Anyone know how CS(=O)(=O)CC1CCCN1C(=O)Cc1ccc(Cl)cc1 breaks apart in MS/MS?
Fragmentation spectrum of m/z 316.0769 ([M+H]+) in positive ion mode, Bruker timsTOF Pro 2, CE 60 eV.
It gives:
over 30% at m/z 125.0161.
5 to 30% at m/z 89.0393, 99.0003, 70.0662, 95.0169, 84.0815.
up to 5% at m/z 90.0469, 164.0747.
CCS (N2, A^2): 168.3
